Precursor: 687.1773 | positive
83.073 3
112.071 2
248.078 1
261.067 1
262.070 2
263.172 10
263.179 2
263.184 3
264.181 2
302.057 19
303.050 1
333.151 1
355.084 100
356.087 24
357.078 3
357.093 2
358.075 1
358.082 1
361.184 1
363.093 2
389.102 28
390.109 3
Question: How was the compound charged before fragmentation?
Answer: [2M+Na]+
Question: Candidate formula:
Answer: C15H16N4O3S
Question: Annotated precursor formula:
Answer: C30H32N8NaO6S2+
Question: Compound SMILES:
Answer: Cc1cc(NC(=O)c2ccc(S(C)(=O)=O)cc2)n(CCC#N)n1
Question: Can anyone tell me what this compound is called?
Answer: N-[1-(2-cyanoethyl)-3-methyl-1H-pyrazol-5-yl]-4-methanesulfonylbenzamide
Question: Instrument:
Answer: Bruker timsTOF Pro 2
Question: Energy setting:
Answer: stepped 20/40/60 eV
Question: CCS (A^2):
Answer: 249.6
